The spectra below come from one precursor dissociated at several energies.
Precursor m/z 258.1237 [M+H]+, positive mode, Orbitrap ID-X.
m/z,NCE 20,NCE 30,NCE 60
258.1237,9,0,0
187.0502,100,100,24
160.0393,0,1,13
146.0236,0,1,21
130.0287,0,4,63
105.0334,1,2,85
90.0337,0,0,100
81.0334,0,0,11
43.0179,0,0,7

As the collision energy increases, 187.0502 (C10H7N2O2+) gives way to 90.0337 (C6H4N+) as the dominant ion.
Predicted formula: C14H15N3O2. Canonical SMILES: c1(-c2nnc(C)o2)ccccc1C(=O)N1CCCC1.
